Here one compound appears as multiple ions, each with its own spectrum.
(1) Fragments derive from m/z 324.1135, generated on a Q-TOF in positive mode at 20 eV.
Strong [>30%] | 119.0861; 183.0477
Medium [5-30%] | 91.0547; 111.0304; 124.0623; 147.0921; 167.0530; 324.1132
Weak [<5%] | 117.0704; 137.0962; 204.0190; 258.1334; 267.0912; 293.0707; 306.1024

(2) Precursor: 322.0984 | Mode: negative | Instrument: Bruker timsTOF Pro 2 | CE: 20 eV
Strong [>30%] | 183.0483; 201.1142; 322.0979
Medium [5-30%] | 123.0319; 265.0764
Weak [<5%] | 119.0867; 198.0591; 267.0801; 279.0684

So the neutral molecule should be 323.1062 from 324.1135 as [M+H]+; 323.1057 from 322.0984 as [M-H]-.
Top-ranked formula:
C13H17N5O3S
Fragment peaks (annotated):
from the [M-H]- precursor, 265.0764 C11H13N4O2S-, 198.0591 C9H12NO2S-, 183.0483 C9H11O2S-, 123.0319 C4H3N4O-
Which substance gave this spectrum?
N-methyl-5-(4-propylbenzenesulfonamido)-1H-1,2,3-triazole-4-carboxamide
Structure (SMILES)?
CCCc1ccc(S(=O)(=O)Nc2[nH]nnc2C(=O)NC)cc1
